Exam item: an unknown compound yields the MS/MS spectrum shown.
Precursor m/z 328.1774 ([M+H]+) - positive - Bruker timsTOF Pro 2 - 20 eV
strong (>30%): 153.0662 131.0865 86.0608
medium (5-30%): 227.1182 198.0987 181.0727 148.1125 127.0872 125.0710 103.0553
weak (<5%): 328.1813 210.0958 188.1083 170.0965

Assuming [M+H]+, what neutral mass results? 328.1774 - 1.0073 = 327.1701 Da.
Only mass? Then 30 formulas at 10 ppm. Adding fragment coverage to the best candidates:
C14H22FN5O3 -1.7 ppm, 92%
C17H21N5O2 +1.8 ppm, 99%
C17H29NOS2 +3.3 ppm, 84%
C14H25N5O2S -8.5 ppm, 93%
C17H21N5O2 is favoured by the fragmentation data (+1.8 ppm; RDBE 10).
Annotated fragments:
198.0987 C7H12N5O2+, loss of C10H10
148.1125 C10H14N+, loss of C7H8N4O2
131.0865 C10H11+, loss of C7H11N5O2
103.0553 C8H7+, loss of C9H15N5O2
86.0608 C4H8NO+, loss of C13H14N4O
Interpreted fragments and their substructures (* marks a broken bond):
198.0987 *NC(=O)c1cn(CC(=O)N(C)C)nn1
148.1125 *NCC1(c2ccccc2)CC1
131.0865 *CC1(c2ccccc2)CC1
86.0608 *CC(=O)N(C)C
Note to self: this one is CN(C)C(=O)Cn1cc(C(=O)NCC2(c3ccccc3)CC2)nn1, C17H21N5O2.
